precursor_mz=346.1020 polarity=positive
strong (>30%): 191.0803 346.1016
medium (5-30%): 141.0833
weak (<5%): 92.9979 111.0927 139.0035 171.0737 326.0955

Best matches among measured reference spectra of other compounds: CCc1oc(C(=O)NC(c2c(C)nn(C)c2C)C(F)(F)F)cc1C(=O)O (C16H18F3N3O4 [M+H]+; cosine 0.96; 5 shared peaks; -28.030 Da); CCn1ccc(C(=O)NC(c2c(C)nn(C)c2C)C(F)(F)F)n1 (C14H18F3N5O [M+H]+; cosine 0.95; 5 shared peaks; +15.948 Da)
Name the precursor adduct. [M+H]+
Best-fit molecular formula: C14H14F3N3O4
Which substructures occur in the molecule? carboxylic acid; amide; furan; pyrazole; trifluoromethyl
Give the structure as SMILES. Cc1nn(C)c(C)c1C(NC(=O)c1cc(C(=O)O)co1)C(F)(F)F
Common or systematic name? 5-{[2,2,2-trifluoro-1-(1,3,5-trimethyl-1H-pyrazol-4-yl)ethyl]carbamoyl}furan-3-carboxylic acid
Instrument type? Bruker timsTOF Pro 2
Energy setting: 20/40/60 eV combined
CCS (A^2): 179.2
